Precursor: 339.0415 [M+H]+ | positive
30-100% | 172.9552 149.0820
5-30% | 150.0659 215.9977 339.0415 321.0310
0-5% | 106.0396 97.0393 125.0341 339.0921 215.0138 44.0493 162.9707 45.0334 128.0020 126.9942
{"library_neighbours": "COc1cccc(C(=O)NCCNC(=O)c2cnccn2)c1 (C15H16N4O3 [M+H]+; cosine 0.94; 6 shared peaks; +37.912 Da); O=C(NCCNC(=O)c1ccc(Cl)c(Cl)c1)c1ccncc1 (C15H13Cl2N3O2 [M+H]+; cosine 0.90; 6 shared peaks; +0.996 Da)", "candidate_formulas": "C14H12Cl2N4O2 (+1.5 ppm), C12H10F4N2O3S (-1.8 ppm), C20H6N2O4 (+4.3 ppm); 66 CHNOPSFCl formulas within 5 ppm", "formula": "C14H12Cl2N4O2", "groups": "amide, benzene ring, aryl chloride", "smiles": "O=C(NCCNC(=O)c1ccc(Cl)cc1Cl)c1cnccn1", "instrument": "Orbitrap ID-X", "collision_energy": "stepped or merged NCE 20/30/60"}
